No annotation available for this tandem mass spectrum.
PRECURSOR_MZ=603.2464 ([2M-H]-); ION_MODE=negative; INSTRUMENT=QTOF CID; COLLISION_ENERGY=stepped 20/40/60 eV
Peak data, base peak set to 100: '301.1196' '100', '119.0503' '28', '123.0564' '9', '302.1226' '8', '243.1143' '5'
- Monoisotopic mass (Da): 302.1267
- Which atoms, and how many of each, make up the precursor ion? C32H35N4O8-
- Give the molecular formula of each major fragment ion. 301.1196 C16H17N2O4-; 243.1143 C14H15N2O2-; 123.0564 C6H7N2O-; 119.0503 C8H7O-
- Which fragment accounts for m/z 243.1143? C14H15N2O2-
- Which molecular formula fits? C16H18N2O4
- Degree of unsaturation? 9
- Groups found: carboxylic acid, amide, benzene ring
- Candidate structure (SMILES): c1(C(C)NC(=O)c2cccn2C)ccc(OCC(=O)O)cc1
- Structure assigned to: 2-(4-{1-[(1-methyl-1H-pyrrol-2-yl)formamido]ethyl}phenoxy)acetic acid
